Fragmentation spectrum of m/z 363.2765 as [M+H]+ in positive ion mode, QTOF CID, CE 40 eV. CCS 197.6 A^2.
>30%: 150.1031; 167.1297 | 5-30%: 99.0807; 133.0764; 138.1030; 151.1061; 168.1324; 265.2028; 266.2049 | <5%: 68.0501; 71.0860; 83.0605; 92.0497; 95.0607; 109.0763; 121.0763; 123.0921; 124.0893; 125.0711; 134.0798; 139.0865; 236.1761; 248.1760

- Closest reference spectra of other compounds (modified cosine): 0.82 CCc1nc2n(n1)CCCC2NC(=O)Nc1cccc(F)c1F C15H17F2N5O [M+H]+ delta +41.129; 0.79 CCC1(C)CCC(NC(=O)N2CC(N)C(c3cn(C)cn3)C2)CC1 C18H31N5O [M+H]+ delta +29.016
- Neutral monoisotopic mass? 362.2682
- Formula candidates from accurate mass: C18H39N2O3P (-1.7 ppm), C20H34N4O2 (+2.9 ppm), C17H38N4O2S (-6.4 ppm), C25H34N2 (-8.2 ppm), C18H33F3N4 (+9.6 ppm); 13 CHNOPSFCl formulas within 10 ppm
- Suggest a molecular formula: C20H34N4O2
- Determine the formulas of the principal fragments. 265.2028 C14H25N4O+, 167.1297 C8H15N4+, 150.1031 C8H12N3+, 138.1030 C7H12N3+, 133.0764 C8H9N2+
- Rings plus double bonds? 6
- So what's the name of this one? rac-N-[(3R,4S)-1-(3,3-dimethylbutanoyl)-4-(1-methyl-1H-pyrazol-4-yl)pyrrolidin-3-yl]-3,3-dimethylbutanamide
- Assigned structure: Cn1cc(C2CN(C(=O)CC(C)(C)C)CC2NC(=O)CC(C)(C)C)cn1
